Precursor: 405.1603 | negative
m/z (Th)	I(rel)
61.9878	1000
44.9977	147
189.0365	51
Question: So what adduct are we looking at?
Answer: [M+HCOO]-
Question: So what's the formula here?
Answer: C18H24N4O2S
Question: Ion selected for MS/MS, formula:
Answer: C19H25N4O4S-
Question: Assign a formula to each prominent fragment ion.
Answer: 189.0365 C9H7N3S-
Question: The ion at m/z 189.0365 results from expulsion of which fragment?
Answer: C10H18NO4
Question: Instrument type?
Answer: Orbitrap ID-X
Question: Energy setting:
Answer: NCE 60
